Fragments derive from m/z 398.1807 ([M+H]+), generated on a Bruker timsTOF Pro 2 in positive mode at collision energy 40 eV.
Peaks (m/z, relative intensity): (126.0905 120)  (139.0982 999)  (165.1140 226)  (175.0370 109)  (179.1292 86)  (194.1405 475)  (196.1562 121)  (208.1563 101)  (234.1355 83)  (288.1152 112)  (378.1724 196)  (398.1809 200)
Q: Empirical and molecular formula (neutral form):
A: C18H22F3N5O2
Q: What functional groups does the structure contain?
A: amide, aniline nitrogen, benzene ring, piperidine, trifluoromethyl
Q: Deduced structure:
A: N(C)(C)c1n[nH]c(C2CCN(C(=O)COc3cccc(C(F)(F)F)c3)CC2)n1
Q: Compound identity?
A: 1-{4-[3-(dimethylamino)-1H-1,2,4-triazol-5-yl]piperidin-1-yl}-2-[3-(trifluoromethyl)phenoxy]ethan-1-one
